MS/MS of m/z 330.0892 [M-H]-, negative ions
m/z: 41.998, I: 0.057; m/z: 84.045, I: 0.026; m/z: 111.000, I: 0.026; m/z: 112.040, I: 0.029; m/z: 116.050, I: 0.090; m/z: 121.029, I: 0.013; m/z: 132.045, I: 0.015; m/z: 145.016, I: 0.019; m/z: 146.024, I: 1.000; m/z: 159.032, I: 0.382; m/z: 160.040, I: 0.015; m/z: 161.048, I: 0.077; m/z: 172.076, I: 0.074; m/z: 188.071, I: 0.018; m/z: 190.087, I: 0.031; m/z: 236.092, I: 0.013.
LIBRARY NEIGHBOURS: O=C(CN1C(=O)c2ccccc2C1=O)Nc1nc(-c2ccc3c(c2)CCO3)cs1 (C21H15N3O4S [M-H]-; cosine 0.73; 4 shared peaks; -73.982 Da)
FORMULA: C18H18ClNO3
SMILES: CCC(CO)NC(=O)c1ccccc1C(=O)c1ccc(Cl)cc1
INSTRUMENT: Orbitrap ID-X
COLLISION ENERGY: NCE 60%
